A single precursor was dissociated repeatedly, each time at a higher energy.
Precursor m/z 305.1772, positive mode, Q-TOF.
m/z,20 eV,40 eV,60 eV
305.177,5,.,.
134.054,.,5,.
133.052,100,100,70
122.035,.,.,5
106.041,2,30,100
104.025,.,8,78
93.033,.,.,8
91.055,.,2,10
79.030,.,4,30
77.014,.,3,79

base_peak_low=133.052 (C6H5N4+); base_peak_high=106.041 (C5H4N3+)
Question: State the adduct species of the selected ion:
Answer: [M+H]+
Question: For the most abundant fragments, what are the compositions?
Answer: 133.052 C6H5N4+; 106.041 C5H4N3+; 104.025 C5H2N3+; 91.055 C7H7+; 79.030 C4H3N2+; 77.014 C4HN2+
Question: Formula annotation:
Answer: C19H20N4
Question: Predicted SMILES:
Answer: c1cccc(C2N(c3cnc(C#N)cn3)CC23CCCCC3)c1
Question: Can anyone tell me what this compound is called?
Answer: 5-{1-phenyl-2-azaspiro[3.5]nonan-2-yl}pyrazine-2-carbonitrile
